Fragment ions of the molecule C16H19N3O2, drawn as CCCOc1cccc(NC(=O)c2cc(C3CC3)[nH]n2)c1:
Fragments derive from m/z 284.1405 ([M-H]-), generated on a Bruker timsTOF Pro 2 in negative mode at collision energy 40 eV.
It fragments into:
x: 240.0777 | intensity: 100 | annotation: C13H10N3O2-
x: 107.0621 | intensity: 30 | annotation: C6H7N2-
x: 134.0249 | intensity: 22 | annotation: C7H4NO2-
x: 107.0389 | intensity: 9 | annotation: C6H5NO-
x: 65.0149 | intensity: 7 | annotation: C3HN2-
x: 199.0395 | intensity: 6 | annotation: C10H5N3O2-
x: 213.0903 | intensity: 6
x: 174.0918 | intensity: 6
x: 131.0371 | intensity: 5 | annotation: C8H5NO-
x: 66.0356 | intensity: 4
x: 197.0718 | intensity: 3 | annotation: C12H9N2O-
Ion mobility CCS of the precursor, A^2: 180.2
